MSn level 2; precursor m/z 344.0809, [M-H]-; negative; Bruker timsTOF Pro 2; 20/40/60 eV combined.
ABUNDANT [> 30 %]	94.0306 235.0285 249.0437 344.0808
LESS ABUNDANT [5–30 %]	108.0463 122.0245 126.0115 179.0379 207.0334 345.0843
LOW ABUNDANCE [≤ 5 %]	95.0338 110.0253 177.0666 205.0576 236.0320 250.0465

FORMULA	C17H16ClN3O3
SMILES	O=C(Cn1ccccc1=O)NC1CCN(c2cccc(Cl)c2)C1=O
NAME	N-[1-(3-chlorophenyl)-2-oxopyrrolidin-3-yl]-2-(2-oxo-1,2-dihydropyridin-1-yl)acetamide
